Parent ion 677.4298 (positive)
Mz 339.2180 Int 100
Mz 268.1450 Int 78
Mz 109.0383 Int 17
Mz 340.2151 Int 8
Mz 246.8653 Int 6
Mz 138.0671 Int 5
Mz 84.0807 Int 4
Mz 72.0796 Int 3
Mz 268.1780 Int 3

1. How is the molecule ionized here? [2M+H]+
2. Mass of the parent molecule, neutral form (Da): 338.2107
3. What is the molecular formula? C20H26N4O
4. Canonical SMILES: Cc1[nH]ncc1C(=O)N1CCC(c2ccccc2)(N2CCCC2)CC1
5. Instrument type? Bruker timsTOF Pro 2
6. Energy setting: stepped 20/40/60 eV
7. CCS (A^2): 261.8
